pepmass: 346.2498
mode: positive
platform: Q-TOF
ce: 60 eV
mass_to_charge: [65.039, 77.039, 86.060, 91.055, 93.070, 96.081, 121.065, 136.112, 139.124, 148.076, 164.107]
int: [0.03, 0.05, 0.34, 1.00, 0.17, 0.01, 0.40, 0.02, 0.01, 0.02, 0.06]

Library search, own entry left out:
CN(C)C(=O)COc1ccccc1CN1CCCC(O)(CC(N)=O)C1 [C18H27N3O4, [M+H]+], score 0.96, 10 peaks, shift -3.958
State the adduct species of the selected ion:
[M+H]+
Formula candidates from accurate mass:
C20H31N3O2 (+2.6 ppm), C10H29F2N9O2 (+3.8 ppm), C15H31F4N3O (+6.4 ppm), C17H32F5N (-8.6 ppm); 14 CHNOPSFCl formulas within 10 ppm
Empirical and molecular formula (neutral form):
C20H31N3O2
DBE:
7
Which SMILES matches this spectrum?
CC1CC2(CCNCC2)CN1Cc1ccccc1OCC(=O)N(C)C
